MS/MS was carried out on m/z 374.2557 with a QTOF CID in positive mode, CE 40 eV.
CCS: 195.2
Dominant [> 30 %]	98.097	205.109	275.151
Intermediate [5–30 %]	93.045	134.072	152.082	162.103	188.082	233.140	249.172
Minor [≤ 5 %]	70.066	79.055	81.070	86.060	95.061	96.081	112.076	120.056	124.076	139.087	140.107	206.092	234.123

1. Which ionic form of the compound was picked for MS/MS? [M+H]+
2. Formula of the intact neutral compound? C20H31N5O2
3. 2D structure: CC(=O)N(Cc1cncnc1)C1CCCN(C(=O)NCC2CCCC2)CC1
